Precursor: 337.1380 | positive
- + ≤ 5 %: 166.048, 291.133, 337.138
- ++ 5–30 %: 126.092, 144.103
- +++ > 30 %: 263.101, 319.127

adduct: [M+H]+
formula: C14H19F3N2O4
fragments: 319.127 C14H18F3N2O3+; 263.101 C11H14F3N2O2+; 166.048 C6H7F3NO+; 144.103 C7H14NO2+; 126.092 C7H12NO+
neutral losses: H2O (water) to 319.127
smiles: CC(CN(C(=O)C1CC(=O)N(CC(F)(F)F)C1)C1CC1)C(=O)O
instrument: Bruker timsTOF Pro 2
collision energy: 20 eV
ccs: 170.7
